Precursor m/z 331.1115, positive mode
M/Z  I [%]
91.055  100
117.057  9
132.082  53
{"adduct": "[M+H]+", "neutral_mass": "330.1038", "formula": "C17H18N2O3S", "fragments": "132.082 C9H10N+; 117.057 C8H7N+; 91.055 C7H7+", "groups": "lactam, sulfonamide, benzene ring", "smiles": "O=C1Cc2ccccc2N1CCNS(=O)(=O)Cc1ccccc1", "instrument": "Bruker timsTOF Pro 2", "collision_energy": "40 eV", "ccs": "172.3"}
